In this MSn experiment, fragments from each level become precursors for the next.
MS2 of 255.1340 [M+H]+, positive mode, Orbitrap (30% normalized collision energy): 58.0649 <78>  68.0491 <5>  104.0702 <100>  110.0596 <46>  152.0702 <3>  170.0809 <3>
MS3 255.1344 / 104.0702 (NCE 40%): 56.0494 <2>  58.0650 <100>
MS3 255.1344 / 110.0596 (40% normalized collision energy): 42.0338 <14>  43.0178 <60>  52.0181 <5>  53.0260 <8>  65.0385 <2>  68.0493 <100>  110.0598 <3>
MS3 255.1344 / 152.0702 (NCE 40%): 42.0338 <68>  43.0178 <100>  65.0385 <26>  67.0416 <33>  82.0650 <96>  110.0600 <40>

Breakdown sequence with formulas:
C12H19N2O4+, minus C8H9NO2 gives C4H10NO2+
C12H19N2O4+, minus C6H11NO3 gives C6H8NO+
C12H19N2O4+, minus C4H9NO2 gives C8H10NO2+
formula: C12H18N2O4
smiles: Cc1noc(C)c1CCC(=O)N(C)C(C)C(=O)O
